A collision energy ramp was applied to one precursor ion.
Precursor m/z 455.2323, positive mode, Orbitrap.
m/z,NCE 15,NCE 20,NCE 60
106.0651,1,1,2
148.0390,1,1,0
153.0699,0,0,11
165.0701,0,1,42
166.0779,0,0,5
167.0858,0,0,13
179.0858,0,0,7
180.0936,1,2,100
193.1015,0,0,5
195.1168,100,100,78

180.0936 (C14H12+) becomes the base peak at high energy, while 195.1168 (C15H15+) holds that role at low energy.
What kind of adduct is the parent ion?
[M+H]+
Main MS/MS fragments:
195.1168 C15H15+, 180.0936 C14H12+
Which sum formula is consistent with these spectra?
C29H30N2O3
SMILES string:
Cc1ccc(C(NC(=O)Cc2ccc(OCc3c(C)noc3C)cc2)c2ccccc2)c(C)c1
